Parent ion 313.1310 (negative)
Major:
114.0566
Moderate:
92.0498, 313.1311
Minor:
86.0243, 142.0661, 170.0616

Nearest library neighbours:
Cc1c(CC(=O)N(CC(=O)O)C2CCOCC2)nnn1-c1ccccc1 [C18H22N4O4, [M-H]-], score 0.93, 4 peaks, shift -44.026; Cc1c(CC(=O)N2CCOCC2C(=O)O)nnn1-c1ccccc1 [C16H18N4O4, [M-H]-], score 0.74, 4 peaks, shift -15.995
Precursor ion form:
[M-H]-
Give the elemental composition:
C16H18N4O3
Common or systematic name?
2-[N-cyclopropyl-2-(5-methyl-1-phenyl-1H-1,2,3-triazol-4-yl)acetamido]acetic acid
Please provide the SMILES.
Cc1c(CC(=O)N(CC(=O)O)C2CC2)nnn1-c1ccccc1
Which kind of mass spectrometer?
Bruker timsTOF Pro 2
Energy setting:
stepped 20/40/60 eV
Collision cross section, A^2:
175.3
